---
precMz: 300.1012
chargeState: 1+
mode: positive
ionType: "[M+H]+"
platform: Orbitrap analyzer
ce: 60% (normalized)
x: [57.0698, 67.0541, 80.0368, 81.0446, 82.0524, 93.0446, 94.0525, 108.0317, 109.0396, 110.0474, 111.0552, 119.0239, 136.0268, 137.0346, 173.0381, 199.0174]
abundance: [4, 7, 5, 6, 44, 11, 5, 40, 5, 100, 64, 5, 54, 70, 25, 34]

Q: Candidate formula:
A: C12H17N3O4S
Q: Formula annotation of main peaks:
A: 111.0552 C5H7N2O+, 110.0474 C5H6N2O+, 82.0524 C4H6N2+
Q: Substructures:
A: sulfone, urea, pyridine
Q: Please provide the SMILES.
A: C1CC(NC(=O)Nc2ccc(S(C)(=O)=O)nc2)CCO1
